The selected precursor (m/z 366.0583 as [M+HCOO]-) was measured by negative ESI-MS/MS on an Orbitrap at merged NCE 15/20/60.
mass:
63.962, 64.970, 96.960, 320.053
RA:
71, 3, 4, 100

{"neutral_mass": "321.0602", "candidate_formulas": "C13H17ClFNO3S (-0.2 ppm), C11H19ClF3NS2 (+0.4 ppm), C10H12FN3O8 (-2.3 ppm); 38 CHNOPSFCl formulas within 5 ppm", "formula": "C13H17ClFNO3S", "fragments": "320.053 C13H16ClFNO3S-; 96.960 HO4S-; 64.970 HO2S-; 63.962 O2S-", "neutral_losses": "CH2O2 (formic acid from the adduct) to 320.053", "smiles": "O=S(=O)(Cc1ccc(F)c(Cl)c1)NC1CCCOCC1"}
